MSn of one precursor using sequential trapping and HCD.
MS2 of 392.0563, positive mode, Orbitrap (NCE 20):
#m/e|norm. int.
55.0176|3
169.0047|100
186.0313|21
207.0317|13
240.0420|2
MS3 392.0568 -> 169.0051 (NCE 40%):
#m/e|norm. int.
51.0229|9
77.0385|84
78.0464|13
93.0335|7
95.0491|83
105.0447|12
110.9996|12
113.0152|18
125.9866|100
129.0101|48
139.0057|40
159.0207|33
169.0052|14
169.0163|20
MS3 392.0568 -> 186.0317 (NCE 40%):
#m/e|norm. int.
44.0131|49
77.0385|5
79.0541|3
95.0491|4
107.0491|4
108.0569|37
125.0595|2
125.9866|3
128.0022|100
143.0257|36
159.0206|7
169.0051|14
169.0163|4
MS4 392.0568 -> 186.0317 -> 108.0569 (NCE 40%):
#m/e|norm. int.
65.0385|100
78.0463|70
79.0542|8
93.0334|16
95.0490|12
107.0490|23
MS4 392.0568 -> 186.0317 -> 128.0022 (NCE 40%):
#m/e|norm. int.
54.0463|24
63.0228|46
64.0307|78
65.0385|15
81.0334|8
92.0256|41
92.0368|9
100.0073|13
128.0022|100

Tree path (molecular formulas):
C18H16Cl2N3O3+ -(C10H10ClN3O)-> C8H6ClO2+
C18H16Cl2N3O3+ -(C10H7ClN2O)-> C8H9ClNO2+ -(CHClNO)-> C7H8O+
C18H16Cl2N3O3+ -(C10H7ClN2O)-> C8H9ClNO2+ -(C2H4NO)-> C6H5ClO+
1. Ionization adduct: [M+H]+
2. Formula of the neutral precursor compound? C18H15Cl2N3O3
3. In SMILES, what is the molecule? COc1cc(C(=O)NCCc2nc(-c3cccc(Cl)c3)no2)ccc1Cl
